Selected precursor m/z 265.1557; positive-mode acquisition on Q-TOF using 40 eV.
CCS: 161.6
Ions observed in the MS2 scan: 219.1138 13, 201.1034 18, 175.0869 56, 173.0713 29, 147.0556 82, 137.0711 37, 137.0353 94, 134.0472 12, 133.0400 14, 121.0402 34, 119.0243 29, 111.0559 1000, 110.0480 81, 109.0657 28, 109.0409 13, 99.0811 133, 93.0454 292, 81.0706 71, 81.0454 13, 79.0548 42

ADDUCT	[M+H]+
FORMULA	C14H20N2O3
SMILES	CCOc1ncccc1NC(=O)C1CCCOC1C
